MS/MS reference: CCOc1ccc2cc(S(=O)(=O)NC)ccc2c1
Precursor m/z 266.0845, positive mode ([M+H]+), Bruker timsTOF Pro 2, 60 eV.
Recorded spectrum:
115.055 100 C9H7+
114.047 17 C9H6+
131.050 16
143.049 16 C10H7O+
89.040 15
103.054 9
142.043 3
159.043 3
77.039 3 C6H5+
CCS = 157.6
